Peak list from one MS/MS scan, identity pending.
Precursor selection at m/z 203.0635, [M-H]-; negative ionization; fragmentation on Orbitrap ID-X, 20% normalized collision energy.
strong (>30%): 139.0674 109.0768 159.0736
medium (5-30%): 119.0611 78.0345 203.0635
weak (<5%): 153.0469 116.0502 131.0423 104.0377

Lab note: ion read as [M-H]-, so M = 203.0635 + 1.0073 = 204.0708 Da.
Against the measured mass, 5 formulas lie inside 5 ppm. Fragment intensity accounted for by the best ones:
C8H10F2N2O2 -1.3 ppm, 99%
C9H14FO2P -3.8 ppm, 20%
C11H9FN2O +4.3 ppm, 52%
Peak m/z 109.0768 is consistent with C6H9N2-, a subformula of C8H10F2N2O2 but not of C11H9FN2O.
The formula C8H10F2N2O2 best accounts for the observed fragments, at -1.3 ppm and RDBE 4.
With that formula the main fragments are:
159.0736 C7H9F2N2-, loss of carbon dioxide (CO2)
139.0674 C7H8FN2-, loss of CHFO2
119.0611 C7H7N2-, loss of CH2F2O2
109.0768 C6H9N2-, loss of C2F2O2
78.0345 C5H4N-, loss of C3H5F2NO2
Q: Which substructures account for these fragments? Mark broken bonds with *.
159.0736 *Cc1c(C)nn(C(F)F)c1C
109.0768 *Cc1c(C)nn(*)c1C
So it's Cc1c(CC(=O)O)c(C)nn1C(F)F, which fits C8H10F2N2O2.
